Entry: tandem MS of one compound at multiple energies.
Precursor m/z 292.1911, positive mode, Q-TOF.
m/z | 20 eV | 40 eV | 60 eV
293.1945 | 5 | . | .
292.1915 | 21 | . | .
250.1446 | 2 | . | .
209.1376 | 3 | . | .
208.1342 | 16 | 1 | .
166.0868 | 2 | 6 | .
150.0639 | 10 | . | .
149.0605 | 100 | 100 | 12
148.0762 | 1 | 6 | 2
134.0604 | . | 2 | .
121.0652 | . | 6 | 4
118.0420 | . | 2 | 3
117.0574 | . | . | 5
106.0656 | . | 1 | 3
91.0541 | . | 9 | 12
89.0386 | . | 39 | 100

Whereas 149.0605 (C9H9O2+) is the most intense fragment under gentle conditions, 89.0386 (C7H5+) prevails under harsh ones.
{"adduct": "[M+H]+", "fragments": "208.1342 C12H18NO2+, 149.0605 C9H9O2+, 91.0541 C7H7+, 89.0386 C7H5+", "formula": "C17H25NO3", "smiles": "COCc1ccc(C(=O)N(C(C)C)C2CCOCC2)cc1"}
